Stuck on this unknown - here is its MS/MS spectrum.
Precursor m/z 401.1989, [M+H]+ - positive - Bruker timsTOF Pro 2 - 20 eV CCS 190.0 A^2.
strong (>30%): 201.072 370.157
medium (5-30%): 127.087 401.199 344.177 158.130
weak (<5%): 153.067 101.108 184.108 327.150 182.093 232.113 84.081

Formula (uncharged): C21H25FN4O3
Proposed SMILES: CNC(=O)NC1CCN(C(=O)NCc2ccccc2Oc2cccc(F)c2)CC1
